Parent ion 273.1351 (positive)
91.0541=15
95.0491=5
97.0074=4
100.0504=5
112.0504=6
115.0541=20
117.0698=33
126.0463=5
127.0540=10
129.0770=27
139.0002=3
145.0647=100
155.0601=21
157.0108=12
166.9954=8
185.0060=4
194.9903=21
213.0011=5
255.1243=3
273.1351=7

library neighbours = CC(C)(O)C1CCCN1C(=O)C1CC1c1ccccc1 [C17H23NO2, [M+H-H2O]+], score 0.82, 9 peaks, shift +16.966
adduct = [M+H]+
formula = C14H16N4O2
precursor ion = C14H17N4O2+
fragments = 145.0647 C10H9O+; 129.0770 C4H9N4O+; 117.0698 C9H9+; 115.0541 C9H7+; 91.0541 C7H7+
smiles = O=C(NCCc1n[nH]c(=O)[nH]1)C1CC1c1ccccc1
instrument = Orbitrap ID-X, MSn scans merged into one pseudo-MS2
collision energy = NCE 20/30/40/60 merged
